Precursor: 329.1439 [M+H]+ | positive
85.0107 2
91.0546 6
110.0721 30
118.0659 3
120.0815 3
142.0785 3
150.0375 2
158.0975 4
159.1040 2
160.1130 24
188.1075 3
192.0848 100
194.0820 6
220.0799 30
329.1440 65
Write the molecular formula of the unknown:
C17H20N4OS
Name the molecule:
3-[(4-cyclopropyl-4H-1,2,4-triazol-3-yl)sulfanyl]-1-(4-methylphenyl)piperidin-2-one
Enter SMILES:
n1ncn(C2CC2)c1SC1CCCN(c2ccc(C)cc2)C1=O
MS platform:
Bruker timsTOF Pro 2
Collision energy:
stepped 20/40/60 eV
Collision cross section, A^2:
180.1
